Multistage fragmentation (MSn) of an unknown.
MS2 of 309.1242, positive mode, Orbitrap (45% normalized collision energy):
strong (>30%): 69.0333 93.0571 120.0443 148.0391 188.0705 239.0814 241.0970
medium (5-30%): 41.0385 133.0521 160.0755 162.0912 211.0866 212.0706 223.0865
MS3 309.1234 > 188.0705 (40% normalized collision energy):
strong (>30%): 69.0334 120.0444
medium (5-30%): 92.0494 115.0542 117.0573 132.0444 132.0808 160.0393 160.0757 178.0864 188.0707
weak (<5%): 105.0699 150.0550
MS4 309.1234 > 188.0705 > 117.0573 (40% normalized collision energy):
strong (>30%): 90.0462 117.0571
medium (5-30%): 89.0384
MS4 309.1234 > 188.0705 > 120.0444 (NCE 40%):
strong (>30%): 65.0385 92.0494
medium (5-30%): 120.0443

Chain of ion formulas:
C18H17N2O3+ -(C7H7NO)-> C11H10NO2+ -(C3H3O2)-> C8H7N+
C18H17N2O3+ -(C7H7NO)-> C11H10NO2+ -(C4H4O)-> C7H6NO+
Adduct	[M+H]+
Formula	C18H16N2O3
Smiles	Cc1ccc2c(c1)NC(=O)c1cc(NC(=O)C3CC3)ccc1O2
